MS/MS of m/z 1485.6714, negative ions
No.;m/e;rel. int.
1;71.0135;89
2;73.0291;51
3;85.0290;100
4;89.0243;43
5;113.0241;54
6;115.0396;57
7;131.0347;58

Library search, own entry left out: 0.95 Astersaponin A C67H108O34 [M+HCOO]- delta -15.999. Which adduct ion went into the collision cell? [M+HCOO]-. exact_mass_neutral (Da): 1440.6773. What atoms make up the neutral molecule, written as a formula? C67H108O33. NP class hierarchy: Terpenoids > Triterpenoids > Oleanane triterpenoids. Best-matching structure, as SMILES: CC1OC(OC2C(OC(=O)C34CCC(C)(C)CC3C3=CCC5C6(C)CCC(OC7OC(COC8OCC(O)C(O)C8O)C(O)C(O)C7O)C(C)(C)C6CCC5(C)C3(C)CC4O)OCC(O)C2O)C(O)C(OC2OCC(O)(CO)C2O)C1OC1OCC(O)C(OC2OCC(O)C(O)C2O)C1O. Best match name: Astersaponin B. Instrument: Orbitrap ID-X. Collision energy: 60% (normalized).
